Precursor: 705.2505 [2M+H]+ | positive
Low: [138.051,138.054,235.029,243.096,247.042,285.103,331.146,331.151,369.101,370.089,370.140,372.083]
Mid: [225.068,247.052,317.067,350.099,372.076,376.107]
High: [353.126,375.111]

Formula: C15H20N4O4S
Rdbe: 8
Smiles: COC(C)c1noc(CN2CCCc3ccc(S(N)(=O)=O)cc32)n1
Name: 1-{[3-(1-methoxyethyl)-1,2,4-oxadiazol-5-yl]methyl}-1,2,3,4-tetrahydroquinoline-7-sulfonamide
Instrument: Bruker timsTOF Pro 2
Collision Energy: 20/40/60 eV combined
Ccs: 244.8
